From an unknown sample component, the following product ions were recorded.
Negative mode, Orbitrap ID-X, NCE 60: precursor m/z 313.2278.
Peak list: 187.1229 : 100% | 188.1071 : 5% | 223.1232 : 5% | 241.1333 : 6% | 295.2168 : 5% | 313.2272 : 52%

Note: [M-H]- assumed; M = 313.2278 + 1.0073 = 314.2351 Da.
4 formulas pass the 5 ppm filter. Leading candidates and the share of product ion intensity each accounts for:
C10H28F2N8O -1.1 ppm, 96%
C15H30F4N2 +1.8 ppm, 5%
C20H30N2O -2.3 ppm, 96%
C13H27FN8 +2.6 ppm, 9%
Rather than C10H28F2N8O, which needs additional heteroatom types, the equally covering C20H30N2O is selected (-2.3 ppm, RDBE 7).
Key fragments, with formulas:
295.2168 C20H27N2-, loss of water (H2O)
241.1333 C15H17N2O-, loss of C5H12
223.1232 C15H15N2-, loss of C5H14O
187.1229 C12H15N2-, loss of C8H14O
Here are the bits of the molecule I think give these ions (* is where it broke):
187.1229 *Nc1c2c(nc3c1CCC3)CCCC2
Compound: N-{1H,2H,3H,5H,6H,7H,8H-CYCLOPENTA[B]QUINOLIN-9-YL}-2-PROPYLPENTANAMIDE. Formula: C20H30N2O. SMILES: CCCC(CCC)C(=O)Nc1c2c(nc3c1CCC3)CCCC2.
Which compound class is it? Organonitrogen compounds / N-arylamides
